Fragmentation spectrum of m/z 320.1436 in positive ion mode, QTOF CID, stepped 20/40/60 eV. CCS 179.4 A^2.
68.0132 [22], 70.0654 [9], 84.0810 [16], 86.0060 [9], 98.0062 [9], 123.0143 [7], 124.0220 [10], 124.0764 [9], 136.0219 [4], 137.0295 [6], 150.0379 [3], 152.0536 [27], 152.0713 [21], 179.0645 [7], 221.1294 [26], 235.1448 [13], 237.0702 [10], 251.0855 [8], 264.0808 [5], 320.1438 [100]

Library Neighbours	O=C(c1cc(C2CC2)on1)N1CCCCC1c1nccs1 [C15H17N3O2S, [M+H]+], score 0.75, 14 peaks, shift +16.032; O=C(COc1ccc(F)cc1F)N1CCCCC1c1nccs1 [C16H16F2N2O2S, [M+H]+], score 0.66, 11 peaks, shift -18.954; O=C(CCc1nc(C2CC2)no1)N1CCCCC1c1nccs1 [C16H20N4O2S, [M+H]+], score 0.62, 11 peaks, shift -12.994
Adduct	[M+H]+
Candidate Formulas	C14H15F2N7 (+2.0 ppm), C16H21N3O2S (+2.7 ppm), C10H21ClF3N5O (-7.4 ppm); 43 CHNOPSFCl formulas within 10 ppm
Formula	C16H21N3O2S
Groups	amide; piperidine; thiazole
Smiles	CCC(C)c1cc(C(=O)N2CCCCC2c2nccs2)on1
